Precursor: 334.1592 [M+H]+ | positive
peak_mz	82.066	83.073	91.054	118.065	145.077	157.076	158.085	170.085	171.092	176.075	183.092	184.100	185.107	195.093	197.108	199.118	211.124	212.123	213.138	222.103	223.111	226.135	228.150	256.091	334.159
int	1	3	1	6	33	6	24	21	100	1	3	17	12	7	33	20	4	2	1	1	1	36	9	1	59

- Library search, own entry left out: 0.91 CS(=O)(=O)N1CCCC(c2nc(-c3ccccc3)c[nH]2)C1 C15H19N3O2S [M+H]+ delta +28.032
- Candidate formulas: C17H23N3O2S (+2.5 ppm), C14H22ClF2N5 (-3.8 ppm), C19H24ClNO2 (+7.1 ppm), C14H25Cl2N5 (+9.7 ppm); 48 CHNOPSFCl formulas within 10 ppm
- What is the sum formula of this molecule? C17H23N3O2S
- Report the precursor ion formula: C17H24N3O2S+
- Identify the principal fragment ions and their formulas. 226.135 C14H16N3+; 197.108 C13H13N2+; 185.107 C12H13N2+; 184.100 C12H12N2+; 171.092 C11H11N2+; 170.085 C11H10N2+; 158.085 C10H10N2+; 145.077 C9H9N2+
- Suggested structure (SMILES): c1[nH]c(C2CCCN(S(=O)(=O)CCC)C2)nc1-c1ccccc1
- MS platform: Bruker timsTOF Pro 2
- CE: 40 eV
- CCS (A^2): 179.0
